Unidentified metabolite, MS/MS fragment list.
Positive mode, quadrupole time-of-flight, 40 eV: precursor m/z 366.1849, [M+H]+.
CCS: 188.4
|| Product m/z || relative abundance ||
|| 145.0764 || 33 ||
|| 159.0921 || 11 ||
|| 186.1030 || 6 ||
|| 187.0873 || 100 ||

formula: C18H27N3O3S
smiles: Cc1cccc2[nH]c(CCC(=O)NC(CC(C)C)CS(C)(=O)=O)nc12
name: N-[(2R)-1-methanesulfonyl-4-methylpentan-2-yl]-3-(4-methyl-1H-1,3-benzodiazol-2-yl)propanamide
